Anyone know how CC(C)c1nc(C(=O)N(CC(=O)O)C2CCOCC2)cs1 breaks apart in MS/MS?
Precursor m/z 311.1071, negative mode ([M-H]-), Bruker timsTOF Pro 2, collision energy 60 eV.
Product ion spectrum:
83.967 20
84.976 13
96.999 22
111.027 7 C6H7S-
114.002 35 C4H4NOS-
126.037 15 C6H8NS-
138.997 16 C5H3N2OS-
140.017 9 C6H6NOS-
147.057 22
193.008 12 C8H5N2O2S-
198.060 100
208.032 6 C9H8N2O2S-
Collision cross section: 181.3
